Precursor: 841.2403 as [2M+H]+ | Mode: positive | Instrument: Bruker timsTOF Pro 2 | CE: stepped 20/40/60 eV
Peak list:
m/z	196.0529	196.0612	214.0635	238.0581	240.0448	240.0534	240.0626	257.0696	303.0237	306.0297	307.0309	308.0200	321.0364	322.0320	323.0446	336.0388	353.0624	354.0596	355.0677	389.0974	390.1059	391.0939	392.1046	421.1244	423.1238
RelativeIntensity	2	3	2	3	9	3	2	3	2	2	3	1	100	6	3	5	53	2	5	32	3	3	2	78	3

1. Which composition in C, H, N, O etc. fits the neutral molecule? C20H21FN2O5S
2. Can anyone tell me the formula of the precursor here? C40H43F2N4O10S2+
3. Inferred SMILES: C1CCC(NS(=O)(=O)c2cccc(C(=O)Nc3cc(C(=O)OC)ccc3F)c2)C1
